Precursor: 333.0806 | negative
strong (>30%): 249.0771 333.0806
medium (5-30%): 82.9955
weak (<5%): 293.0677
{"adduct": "[M-H]-", "candidate_formulas": "C19H15N2O2P (+2.3 ppm), C18H14N4OS (-2.9 ppm), C9H13F2N8O2P (+3.5 ppm); 44 CHNOPSFCl formulas within 5 ppm", "formula": "C18H14N4OS", "smiles": "Cc1c(-c2cccc(NC(=O)c3cccs3)c2)nc2ncccn12", "instrument": "Orbitrap ID-X", "collision_energy": "20% (normalized)"}
